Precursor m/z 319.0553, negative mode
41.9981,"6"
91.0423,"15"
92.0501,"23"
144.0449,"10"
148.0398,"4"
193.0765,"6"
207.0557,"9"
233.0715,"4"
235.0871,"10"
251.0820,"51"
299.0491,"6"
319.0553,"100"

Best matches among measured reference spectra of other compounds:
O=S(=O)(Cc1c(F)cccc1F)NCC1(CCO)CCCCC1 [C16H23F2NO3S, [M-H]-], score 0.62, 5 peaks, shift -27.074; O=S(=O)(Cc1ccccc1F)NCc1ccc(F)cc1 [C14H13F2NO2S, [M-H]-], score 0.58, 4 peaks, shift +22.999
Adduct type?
[M-H]-
Formulas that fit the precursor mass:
C16H6F2N6 (+1.2 ppm), C15H13FN2O3S (-1.6 ppm), C23H9FO (-3.6 ppm), C9H19Cl2FN4OS (-4.7 ppm); 47 CHNOPSFCl formulas within 5 ppm
State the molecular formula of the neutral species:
C15H13FN2O3S
Annotated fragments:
299.0491 C15H11N2O3S-; 144.0449 C9H6NO-; 92.0501 C6H6N-; 91.0423 C6H5N-; 41.9981 CNO-
In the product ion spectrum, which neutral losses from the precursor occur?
FH (hydrogen fluoride) to 299.0491
Report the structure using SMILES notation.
O=C1CCc2cc(S(=O)(=O)Nc3ccccc3)c(F)cc2N1
Instrument:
Orbitrap ID-X
Which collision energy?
NCE 20/45/60 merged
